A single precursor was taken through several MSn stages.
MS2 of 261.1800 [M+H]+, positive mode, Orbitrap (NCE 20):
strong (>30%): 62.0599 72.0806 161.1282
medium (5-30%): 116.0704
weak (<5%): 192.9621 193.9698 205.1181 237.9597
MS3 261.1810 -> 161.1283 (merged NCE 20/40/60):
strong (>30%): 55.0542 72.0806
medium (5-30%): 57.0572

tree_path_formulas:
C12H25N2O4+ -(C5H8O2)-> C7H17N2O2+
From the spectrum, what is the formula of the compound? C12H24N2O4
Resolved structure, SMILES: C(=O)(C(NC(=O)OC(C)(C)C)C(C)C)N(C)OC
